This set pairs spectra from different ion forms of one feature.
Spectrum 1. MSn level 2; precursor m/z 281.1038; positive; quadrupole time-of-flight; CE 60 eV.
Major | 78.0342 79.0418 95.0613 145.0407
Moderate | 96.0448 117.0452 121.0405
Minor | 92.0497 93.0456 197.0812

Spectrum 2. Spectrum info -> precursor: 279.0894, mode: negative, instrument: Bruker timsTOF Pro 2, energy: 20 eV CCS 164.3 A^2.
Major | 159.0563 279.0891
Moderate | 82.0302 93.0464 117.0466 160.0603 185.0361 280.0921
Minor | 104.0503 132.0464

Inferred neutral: 280.0965 from 281.1038 as [M+H]+, 280.0967 from 279.0894 as [M-H]-
1. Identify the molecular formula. C15H12N4O2
2. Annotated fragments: from the [M+H]+ precursor, 145.0407 C8H5N2O+; 121.0405 C6H5N2O+; 95.0613 C5H7N2+; 79.0418 C5H5N+; 78.0342 C5H4N+
3. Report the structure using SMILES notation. Cc1onc(-c2ccncc2)c1C(=O)Nc1ccncc1
